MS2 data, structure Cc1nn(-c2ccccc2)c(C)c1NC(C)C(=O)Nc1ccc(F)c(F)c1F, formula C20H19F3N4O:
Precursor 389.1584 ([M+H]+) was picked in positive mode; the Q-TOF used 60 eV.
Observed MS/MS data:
**BIG PEAKS (30-100%)** 77.0389 [C6H5+], 102.0468, 104.0499, 118.0656, 145.0767, 186.1031
**MID-SIZE PEAKS (5-30%)** 121.0767, 129.0621, 130.0658, 169.0763, 171.0914 [C11H11N2+], 172.0961
